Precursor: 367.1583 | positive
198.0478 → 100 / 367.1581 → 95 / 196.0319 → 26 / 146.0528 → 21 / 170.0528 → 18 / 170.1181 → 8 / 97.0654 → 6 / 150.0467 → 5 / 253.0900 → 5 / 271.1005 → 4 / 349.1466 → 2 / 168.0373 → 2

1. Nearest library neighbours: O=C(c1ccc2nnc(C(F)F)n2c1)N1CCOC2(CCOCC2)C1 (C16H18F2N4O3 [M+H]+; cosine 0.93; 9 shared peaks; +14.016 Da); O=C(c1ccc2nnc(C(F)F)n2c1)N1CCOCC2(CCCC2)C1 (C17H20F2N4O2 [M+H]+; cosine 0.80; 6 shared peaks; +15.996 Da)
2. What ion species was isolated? [M+H]+
3. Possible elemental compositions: C10H26ClF2N6O2P (-0.3 ppm), C17H20F2N4O3 (+1.8 ppm), C15H26O10 (-4.3 ppm), C16H22N4O6 (-7.9 ppm); 84 CHNOPSFCl formulas within 10 ppm
4. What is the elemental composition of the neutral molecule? C17H20F2N4O3
5. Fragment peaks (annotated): 271.1005 C11H13F2N4O2+; 253.0900 C11H11F2N4O+; 198.0478 C8H6F2N3O+; 196.0319 C8H4F2N3O+; 170.1181 C9H16NO2+; 170.0528 C7H6F2N3+; 150.0467 C7H5FN3+; 97.0654 C6H9O+
6. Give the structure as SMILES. CC1CN(C(=O)c2ccc3nnc(C(F)F)n3c2)CC2(CCOCC2)O1
7. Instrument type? Bruker timsTOF Pro 2
8. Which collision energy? 40 eV
9. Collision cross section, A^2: 189.0
